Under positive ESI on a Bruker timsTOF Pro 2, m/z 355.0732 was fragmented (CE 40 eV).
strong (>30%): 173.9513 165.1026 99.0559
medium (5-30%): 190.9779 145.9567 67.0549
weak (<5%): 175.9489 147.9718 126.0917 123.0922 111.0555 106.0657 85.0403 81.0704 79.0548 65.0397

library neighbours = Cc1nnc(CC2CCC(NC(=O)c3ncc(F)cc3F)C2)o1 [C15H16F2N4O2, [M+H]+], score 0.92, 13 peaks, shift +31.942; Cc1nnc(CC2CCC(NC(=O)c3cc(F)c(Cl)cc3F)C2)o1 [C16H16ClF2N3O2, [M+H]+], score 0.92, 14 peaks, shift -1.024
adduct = [M+H]+
formula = C15H16Cl2N4O2
fragments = 190.9779 C6H5Cl2N2O+, 173.9513 C6H2Cl2NO+, 165.1026 C9H13N2O+, 99.0559 C4H7N2O+, 67.0549 C5H7+
groups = amide, pyridine, aryl chloride
smiles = o1c(C)nnc1CC1CCC(NC(=O)c2c(Cl)cncc2Cl)C1
name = 3,5-dichloro-N-[(1S,3R)-3-[(5-methyl-1,3,4-oxadiazol-2-yl)methyl]cyclopentyl]pyridine-4-carboxamide
